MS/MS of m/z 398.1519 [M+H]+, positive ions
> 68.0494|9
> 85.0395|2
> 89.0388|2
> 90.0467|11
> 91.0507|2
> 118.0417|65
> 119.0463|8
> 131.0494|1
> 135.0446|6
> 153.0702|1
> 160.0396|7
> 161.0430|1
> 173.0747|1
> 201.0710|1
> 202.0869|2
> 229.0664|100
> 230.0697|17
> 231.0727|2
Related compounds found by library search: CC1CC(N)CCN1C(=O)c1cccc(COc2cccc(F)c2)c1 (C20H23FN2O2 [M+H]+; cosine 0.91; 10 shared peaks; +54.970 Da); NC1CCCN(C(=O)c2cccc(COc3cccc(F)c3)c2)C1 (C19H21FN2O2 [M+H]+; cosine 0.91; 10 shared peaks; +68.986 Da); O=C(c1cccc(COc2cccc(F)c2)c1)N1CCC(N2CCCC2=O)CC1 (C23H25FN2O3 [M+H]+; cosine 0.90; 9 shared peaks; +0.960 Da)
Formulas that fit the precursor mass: C21H20FN3O4 (+2.1 ppm), C21H23N3O3S (-3.5 ppm), C11H26F3N5O3S2 (+4.3 ppm), C14H28F4NO3PS (-4.4 ppm); 131 CHNOPSFCl formulas within 10 ppm
Formula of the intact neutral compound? C21H20FN3O4
Give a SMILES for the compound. Cc1nnc(C2CC(O)CN2C(=O)c2cccc(COc3cccc(F)c3)c2)o1
Annotated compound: (3R,5R)-1-{3-[(3-fluorophenoxy)methyl]benzoyl}-5-(5-methyl-1,3,4-oxadiazol-2-yl)pyrrolidin-3-ol
Instrument: Bruker timsTOF Pro 2
Energy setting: 40 eV
CCS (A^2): 188.2
